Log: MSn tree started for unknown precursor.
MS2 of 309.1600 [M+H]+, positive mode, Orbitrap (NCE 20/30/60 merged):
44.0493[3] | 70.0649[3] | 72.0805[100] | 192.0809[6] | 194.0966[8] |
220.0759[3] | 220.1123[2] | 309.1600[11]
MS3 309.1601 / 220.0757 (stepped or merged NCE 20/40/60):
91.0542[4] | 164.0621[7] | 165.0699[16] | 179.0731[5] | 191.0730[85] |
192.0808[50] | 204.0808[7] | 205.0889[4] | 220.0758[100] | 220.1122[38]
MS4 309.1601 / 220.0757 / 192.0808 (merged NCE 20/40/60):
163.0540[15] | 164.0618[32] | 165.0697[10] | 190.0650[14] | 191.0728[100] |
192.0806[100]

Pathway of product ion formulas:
C19H21N2O2+, minus C4H11NO gives C15H10NO+, minus CO gives C14H10N+
Formula: C19H20N2O2
Smiles: CN(C)CCOC(=O)C1c2ccccc2C=Cc2ncccc21
